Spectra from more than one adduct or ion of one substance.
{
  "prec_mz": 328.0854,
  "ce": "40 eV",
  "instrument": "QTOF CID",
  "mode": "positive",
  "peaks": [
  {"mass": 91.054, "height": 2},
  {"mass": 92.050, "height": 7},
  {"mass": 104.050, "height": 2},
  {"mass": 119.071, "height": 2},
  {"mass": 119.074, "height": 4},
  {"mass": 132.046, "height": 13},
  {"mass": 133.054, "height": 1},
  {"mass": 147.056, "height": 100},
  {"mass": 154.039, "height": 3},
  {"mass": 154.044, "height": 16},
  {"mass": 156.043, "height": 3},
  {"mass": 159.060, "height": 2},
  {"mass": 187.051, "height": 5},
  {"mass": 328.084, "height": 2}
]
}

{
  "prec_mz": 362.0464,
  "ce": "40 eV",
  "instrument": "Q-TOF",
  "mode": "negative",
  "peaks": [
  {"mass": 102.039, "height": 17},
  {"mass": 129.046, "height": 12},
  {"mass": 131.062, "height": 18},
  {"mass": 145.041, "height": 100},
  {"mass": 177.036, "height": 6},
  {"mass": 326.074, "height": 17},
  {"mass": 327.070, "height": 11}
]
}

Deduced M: 327.0781 from 328.0854 as [M+H]+, 327.0770 from 362.0464 as [M+Cl]-.
formula	C17H14ClN3O2
fragments	from the [M+H]+ precursor, 154.044 C8H9ClN+, 147.056 C8H7N2O+, 132.046 C8H6NO+, 119.074 C8H9N+, 92.050 C6H6N+
smiles	Cc1c(Cl)cccc1NC(=O)Cn1ncc(=O)c2ccccc21
